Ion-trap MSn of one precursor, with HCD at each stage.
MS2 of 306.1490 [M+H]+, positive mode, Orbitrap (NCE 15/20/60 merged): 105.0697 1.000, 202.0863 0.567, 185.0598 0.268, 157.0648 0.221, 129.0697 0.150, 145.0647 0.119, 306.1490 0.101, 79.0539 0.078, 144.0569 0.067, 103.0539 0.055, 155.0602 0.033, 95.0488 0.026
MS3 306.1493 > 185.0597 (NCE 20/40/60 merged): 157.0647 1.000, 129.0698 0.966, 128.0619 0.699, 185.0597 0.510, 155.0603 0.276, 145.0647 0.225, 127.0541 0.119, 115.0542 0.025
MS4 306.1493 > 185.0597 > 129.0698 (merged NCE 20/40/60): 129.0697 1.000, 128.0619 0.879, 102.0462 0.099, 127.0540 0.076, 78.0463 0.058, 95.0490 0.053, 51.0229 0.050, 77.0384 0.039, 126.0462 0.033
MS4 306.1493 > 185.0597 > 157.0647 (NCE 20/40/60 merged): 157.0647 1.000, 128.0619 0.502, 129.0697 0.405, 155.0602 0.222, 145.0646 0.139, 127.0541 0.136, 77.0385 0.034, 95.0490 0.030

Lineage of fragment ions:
C20H20NO2+ -(C8H11N)-> C12H9O2+ -(C2O2)-> C10H9+
C20H20NO2+ -(C8H11N)-> C12H9O2+ -(CO)-> C11H9O+
Q: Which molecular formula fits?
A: C20H19NO2
Q: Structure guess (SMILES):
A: CC(NC(=O)COc1cccc2ccccc12)c1ccccc1
